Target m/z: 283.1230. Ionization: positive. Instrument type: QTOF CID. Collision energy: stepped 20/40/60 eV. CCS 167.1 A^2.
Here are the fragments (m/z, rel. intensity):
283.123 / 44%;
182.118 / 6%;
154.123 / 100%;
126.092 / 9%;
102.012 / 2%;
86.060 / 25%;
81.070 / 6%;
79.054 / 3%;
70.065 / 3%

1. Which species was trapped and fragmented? [M+H]+
2. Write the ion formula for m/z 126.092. C7H12NO+
3. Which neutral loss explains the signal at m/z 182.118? C2H3N3S
4. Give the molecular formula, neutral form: C12H18N4O2S
5. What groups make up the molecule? amide; tertiary amine; morpholine
6. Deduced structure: O=C(CN1CCOC(C2CCC2)C1)Nc1nncs1
